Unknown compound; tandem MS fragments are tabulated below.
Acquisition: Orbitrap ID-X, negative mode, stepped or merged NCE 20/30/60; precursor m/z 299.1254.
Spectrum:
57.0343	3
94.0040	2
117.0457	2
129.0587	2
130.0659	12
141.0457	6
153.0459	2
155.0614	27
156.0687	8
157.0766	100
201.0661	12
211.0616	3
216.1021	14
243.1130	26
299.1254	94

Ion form [M-H]-; neutral M computed as 299.1254 + 1.0073 = 300.1327.
At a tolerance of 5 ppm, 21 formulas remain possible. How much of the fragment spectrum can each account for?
C9H16F4N6O +1.7 ppm, 89%
C14H16N6O2 -2.7 ppm, 100%
C7H21FN8S2 +4.0 ppm, 54%
The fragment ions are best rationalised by C14H16N6O2 (delta -2.7 ppm, RDBE 10).
The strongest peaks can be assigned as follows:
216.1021 C13H14NO2-, loss of CHN5
211.0616 C11H7N4O-, loss of C3H8N2O
157.0766 C10H9N2-, loss of C4H6N4O2
156.0687 C10H8N2-, loss of C4H7N4O2
155.0614 C10H7N2-, loss of C4H8N4O2
141.0457 C9H5N2-, loss of C5H10N4O2
130.0659 C9H8N-, loss of C5H7N5O2
Observed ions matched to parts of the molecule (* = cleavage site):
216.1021 *C(C)=C(C(=O)OC(C)C)C(*)c1cccnc1
Confirmed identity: isopropyl 5-methyl-7-(3-pyridinyl)-4,7-dihydrotetraazolo[1,5-a]pyrimidine-6-carboxylate, C14H16N6O2, CC1=C(C(=O)OC(C)C)C(c2cccnc2)n2nnnc2N1
